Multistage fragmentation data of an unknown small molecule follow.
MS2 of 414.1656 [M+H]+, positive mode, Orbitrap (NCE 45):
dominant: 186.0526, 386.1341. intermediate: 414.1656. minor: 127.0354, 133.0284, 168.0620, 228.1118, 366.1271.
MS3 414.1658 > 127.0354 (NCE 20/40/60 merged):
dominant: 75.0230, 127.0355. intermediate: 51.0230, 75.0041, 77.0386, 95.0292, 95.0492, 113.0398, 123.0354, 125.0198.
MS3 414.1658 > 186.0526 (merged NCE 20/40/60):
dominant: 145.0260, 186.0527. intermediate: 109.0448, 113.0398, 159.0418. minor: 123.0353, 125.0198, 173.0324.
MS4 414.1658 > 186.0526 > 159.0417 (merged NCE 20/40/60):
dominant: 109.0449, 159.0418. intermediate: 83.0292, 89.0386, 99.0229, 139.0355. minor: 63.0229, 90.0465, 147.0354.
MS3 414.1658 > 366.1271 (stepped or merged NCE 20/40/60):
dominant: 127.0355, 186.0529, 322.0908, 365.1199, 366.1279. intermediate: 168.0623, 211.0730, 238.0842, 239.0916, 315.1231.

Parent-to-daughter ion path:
C20H19F3N7+ -(C13H14FN7)-> C7H5F2+
C20H19F3N7+ -(C2H5F)-> C18H14F2N7+
Formula: C20H18F3N7. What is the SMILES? c1(-c2c(-c3nn(C)c4ncnc(N5CCC5)c34)cnn2C)ccc(C(F)(F)F)cc1.
